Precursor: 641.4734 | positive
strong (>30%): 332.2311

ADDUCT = [2M+Na]+
NEUTRAL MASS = 309.2416
FORMULA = C17H31N3O2
RDBE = 4
INSTRUMENT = Bruker timsTOF Pro 2
COLLISION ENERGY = 20/40/60 eV combined
CCS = 248.5
